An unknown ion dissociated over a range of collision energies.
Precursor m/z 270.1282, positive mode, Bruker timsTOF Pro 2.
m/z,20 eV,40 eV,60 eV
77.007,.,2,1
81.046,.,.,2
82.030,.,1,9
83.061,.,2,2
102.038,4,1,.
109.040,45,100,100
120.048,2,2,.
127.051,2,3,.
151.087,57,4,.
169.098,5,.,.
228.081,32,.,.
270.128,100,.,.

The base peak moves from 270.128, C12H20N3O2S+, at the lowest energy to 109.040, C5H5N2O+, at the highest.
Question: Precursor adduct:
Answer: [M+H]+
Question: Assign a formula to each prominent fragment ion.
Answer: 228.081 C9H14N3O2S+; 151.087 C8H11N2O+; 109.040 C5H5N2O+
Question: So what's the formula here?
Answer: C12H19N3O2S
Question: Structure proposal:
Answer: Cc1c(C(=O)N2CCS(=O)CC2)cnn1C(C)C
